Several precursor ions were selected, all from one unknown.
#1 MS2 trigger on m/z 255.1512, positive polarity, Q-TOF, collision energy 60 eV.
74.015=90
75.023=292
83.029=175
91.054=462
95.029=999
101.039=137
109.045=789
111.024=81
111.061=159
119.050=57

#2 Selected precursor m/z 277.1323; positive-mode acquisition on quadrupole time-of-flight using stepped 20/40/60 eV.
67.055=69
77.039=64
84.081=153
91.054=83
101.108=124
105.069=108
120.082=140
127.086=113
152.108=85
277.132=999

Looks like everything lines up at 254.1439 from 255.1512 as [M+H]+, 254.1431 from 277.1323 as [M+Na]+ neutral.
formula: C13H19FN2O2
fragments: from the [M+Na]+ precursor, 127.086 C6H11N2O+, 105.069 C8H9+, 101.108 C5H13N2+, 91.054 C7H7+, 84.081 C5H10N+
smiles: CC(C)N(CCOc1ccc(F)cc1)CC(N)=O
